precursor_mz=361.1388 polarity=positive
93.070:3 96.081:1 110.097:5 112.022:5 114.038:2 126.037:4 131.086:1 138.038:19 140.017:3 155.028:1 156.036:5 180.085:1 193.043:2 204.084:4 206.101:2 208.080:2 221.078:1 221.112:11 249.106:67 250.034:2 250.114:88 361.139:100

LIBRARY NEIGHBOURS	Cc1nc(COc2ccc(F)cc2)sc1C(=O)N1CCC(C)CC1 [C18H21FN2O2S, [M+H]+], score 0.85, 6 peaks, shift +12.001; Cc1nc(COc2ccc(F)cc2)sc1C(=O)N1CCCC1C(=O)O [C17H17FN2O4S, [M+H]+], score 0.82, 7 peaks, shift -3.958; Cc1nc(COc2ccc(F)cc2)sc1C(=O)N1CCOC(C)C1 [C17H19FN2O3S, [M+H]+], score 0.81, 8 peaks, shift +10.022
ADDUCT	[M+H]+
NEUTRAL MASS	360.1308
FORMULA	C19H21FN2O2S
FRAGMENTS	112.022 C5H6NS+, 110.097 C7H12N+
SMILES	Cc1nc(COc2ccc(F)cc2)sc1C(=O)NCC1(C2CC2)CC1
INSTRUMENT	Bruker timsTOF Pro 2
COLLISION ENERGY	20 eV
CCS	195.2
